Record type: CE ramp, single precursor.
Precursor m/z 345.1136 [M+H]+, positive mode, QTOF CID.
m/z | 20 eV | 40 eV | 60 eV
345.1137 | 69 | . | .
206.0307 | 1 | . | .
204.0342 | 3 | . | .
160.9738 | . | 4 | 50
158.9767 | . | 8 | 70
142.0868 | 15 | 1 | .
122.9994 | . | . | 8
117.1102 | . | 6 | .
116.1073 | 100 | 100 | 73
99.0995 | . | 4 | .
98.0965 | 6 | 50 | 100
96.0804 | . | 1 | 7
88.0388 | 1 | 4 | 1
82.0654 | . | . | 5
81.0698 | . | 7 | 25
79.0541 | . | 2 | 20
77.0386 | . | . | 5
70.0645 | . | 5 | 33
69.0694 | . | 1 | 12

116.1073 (C6H14NO+) dominates at low energy and 98.0965 (C6H12N+) at high energy.
Major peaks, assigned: 158.9767 C7H5Cl2+, 142.0868 C7H12NO2+, 116.1073 C6H14NO+, 98.0965 C6H12N+, 81.0698 C6H9+, 79.0541 C6H7+, 70.0645 C4H8N+, 69.0694 C5H9+. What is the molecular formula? C16H22Cl2N2O2. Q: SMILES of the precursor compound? c1cc(Cl)cc(Cl)c1CCCNC(=O)N1CCCC(CO)C1. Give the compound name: N-[3-(2,4-dichlorophenyl)propyl]-3-(hydroxymethyl)piperidine-1-carboxamide.
